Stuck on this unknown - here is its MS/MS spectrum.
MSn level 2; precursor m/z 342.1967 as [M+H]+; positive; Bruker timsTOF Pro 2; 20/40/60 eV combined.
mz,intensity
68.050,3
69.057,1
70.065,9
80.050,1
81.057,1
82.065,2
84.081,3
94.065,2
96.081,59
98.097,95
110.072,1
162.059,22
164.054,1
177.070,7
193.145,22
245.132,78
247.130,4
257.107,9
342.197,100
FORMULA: C15H27N5O2S
GROUPS: tertiary amine, sulfonamide, piperidine
NAME: N-cyclopentyl-1-[(1-ethyl-1H-1,2,4-triazol-5-yl)methyl]piperidine-3-sulfonamide
SMILES: CCn1ncnc1CN1CCCC(S(=O)(=O)NC2CCCC2)C1
